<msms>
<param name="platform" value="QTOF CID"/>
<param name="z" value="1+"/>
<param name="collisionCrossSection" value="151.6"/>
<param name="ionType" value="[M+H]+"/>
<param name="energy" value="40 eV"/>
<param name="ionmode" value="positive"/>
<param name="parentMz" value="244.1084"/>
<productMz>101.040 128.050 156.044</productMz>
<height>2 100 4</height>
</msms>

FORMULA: C13H13N3O2
FRAGMENTS: 156.044 C10H6NO+, 128.050 C9H6N+
SMILES: CC(NC(=O)c1nccc2ccccc12)C(N)=O
